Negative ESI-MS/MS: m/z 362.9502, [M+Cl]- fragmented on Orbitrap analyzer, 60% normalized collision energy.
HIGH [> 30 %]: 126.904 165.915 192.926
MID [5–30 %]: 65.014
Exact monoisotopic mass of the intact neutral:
327.9821
Give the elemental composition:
C10H9IN4O
Which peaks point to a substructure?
126.904 = iodide
Structure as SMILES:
O=C(NCc1ccccn1)c1[nH]ncc1I
